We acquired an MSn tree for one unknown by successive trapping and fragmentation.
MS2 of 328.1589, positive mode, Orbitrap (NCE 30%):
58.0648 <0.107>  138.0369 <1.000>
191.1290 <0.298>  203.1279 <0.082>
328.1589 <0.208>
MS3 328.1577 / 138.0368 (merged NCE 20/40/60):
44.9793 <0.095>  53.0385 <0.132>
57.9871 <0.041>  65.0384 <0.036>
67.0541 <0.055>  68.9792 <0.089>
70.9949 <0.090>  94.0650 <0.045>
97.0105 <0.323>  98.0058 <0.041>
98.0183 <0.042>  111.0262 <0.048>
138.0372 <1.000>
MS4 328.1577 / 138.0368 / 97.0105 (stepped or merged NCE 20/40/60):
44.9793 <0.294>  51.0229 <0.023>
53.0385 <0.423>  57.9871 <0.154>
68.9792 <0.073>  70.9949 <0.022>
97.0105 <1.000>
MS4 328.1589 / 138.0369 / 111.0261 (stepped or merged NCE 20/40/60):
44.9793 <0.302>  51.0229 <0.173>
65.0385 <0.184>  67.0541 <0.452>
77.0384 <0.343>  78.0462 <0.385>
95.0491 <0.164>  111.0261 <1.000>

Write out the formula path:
C17H22N5S+, minus C10H14N4 gives C7H8NS+, minus C2H3N gives C5H5S+
C17H22N5S+, minus C10H14N4 gives C7H8NS+, minus CHN gives C6H7S+
{"adduct": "[M+H]+", "formula": "C17H21N5S", "smiles": "c1cnc(N2CC3CN(Cc4nc5c(s4)CCC5)CC3C2)nc1"}
